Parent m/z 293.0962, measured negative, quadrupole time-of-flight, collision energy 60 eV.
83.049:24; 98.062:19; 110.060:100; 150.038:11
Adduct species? [M-H]-
Formulas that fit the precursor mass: C12H20FO5P (+0.8 ppm), C14H18N2O3S (-1.1 ppm), C8H19N6O2PS (+2.4 ppm), C14H15F5O (-2.8 ppm), C10H19F4O3P (+9.1 ppm); 39 CHNOPSFCl formulas within 10 ppm
Based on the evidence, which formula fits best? C14H18N2O3S
Annotated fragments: 110.060 C6H8NO-; 98.062 C5H8NO-; 83.049 C5H7O-
Q: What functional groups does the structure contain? carboxylic acid, amide, piperidine, thiazole
Deduced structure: Cc1csc(C2CCN(C(=O)C3(C(=O)O)CC3)CC2)n1
Which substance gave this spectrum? 1-[4-(4-methyl-1,3-thiazol-2-yl)piperidine-1-carbonyl]cyclopropane-1-carboxylic acid
